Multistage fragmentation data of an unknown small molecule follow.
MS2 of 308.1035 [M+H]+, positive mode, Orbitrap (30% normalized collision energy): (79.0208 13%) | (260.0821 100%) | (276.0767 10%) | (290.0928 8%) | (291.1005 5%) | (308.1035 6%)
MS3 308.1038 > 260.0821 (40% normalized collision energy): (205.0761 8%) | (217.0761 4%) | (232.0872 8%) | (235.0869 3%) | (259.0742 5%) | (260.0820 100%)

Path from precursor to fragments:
C17H14N3O3+ -(CH4O2)-> C16H10N3O+
1. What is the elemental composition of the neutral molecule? C17H13N3O3
2. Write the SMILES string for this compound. COc1ccc2[nH]c(O)c(-c3[nH]c4ccccc4c3N=O)c2c1
